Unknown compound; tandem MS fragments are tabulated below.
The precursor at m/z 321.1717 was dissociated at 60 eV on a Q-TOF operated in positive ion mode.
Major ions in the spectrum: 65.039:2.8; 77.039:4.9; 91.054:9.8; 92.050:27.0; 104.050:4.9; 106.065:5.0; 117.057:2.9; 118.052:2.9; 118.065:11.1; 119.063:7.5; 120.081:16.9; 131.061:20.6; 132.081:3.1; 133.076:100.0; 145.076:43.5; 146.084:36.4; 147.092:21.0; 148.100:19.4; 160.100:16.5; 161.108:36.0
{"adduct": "[M+H]+", "neutral_mass": "320.1637", "precursor_ion": "C19H21N4O+", "fragments": "161.108 C10H13N2+, 146.084 C9H10N2+, 145.076 C9H9N2+, 133.076 C8H9N2+, 92.050 C6H6N+", "formula": "C19H20N4O", "rdbe": "12", "groups": "aniline nitrogen; benzene ring", "smiles": "c1cc(-c2nnc(CN3CCN(C)c4ccccc43)o2)ccc1C"}
